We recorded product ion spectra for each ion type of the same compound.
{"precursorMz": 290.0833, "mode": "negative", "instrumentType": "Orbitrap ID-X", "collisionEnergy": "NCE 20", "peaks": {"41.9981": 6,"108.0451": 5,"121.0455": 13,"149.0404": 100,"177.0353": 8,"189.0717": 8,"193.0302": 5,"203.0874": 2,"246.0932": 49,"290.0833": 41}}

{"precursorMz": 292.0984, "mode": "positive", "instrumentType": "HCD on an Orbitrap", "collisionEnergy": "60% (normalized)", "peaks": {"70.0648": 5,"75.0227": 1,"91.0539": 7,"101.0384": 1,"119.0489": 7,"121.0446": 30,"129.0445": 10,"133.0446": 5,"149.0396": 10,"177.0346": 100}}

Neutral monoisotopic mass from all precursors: 291.0906 from 290.0833 as [M-H]-; 291.0911 from 292.0984 as [M+H]+.
{"formula": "C15H14FNO4", "fragments": "from the [M+H]+ precursor, 177.0346 C10H6FO2+; 149.0396 C9H6FO+; 133.0446 C9H6F+; 121.0446 C8H6F+; 70.0648 C4H8N+", "smiles": "Cc1c(C(=O)N2CCCC2C(=O)O)oc2c(F)cccc12"}
